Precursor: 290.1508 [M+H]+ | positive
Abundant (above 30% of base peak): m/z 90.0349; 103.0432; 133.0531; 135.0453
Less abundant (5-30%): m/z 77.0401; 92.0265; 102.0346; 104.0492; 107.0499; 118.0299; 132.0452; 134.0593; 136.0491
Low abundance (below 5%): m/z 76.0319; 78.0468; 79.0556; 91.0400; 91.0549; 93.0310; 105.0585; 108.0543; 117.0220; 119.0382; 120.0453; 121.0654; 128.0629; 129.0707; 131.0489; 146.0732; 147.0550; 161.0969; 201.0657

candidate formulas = C15H19N3O3 (+3.1 ppm), C13H16FN7 (-5.5 ppm), C10H17F2N7O (-9.5 ppm); 20 CHNOPSFCl formulas within 10 ppm
formula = C15H19N3O3
diagnostic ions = 77.0401 = phenyl
smiles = CCC(CC)C(=O)Nc1nonc1-c1ccc(OC)cc1
name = 2-ethyl-N-[4-(4-methoxyphenyl)-1,2,5-oxadiazol-3-yl]butanamide
instrument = Bruker timsTOF Pro 2
collision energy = 60 eV
ccs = 167.9
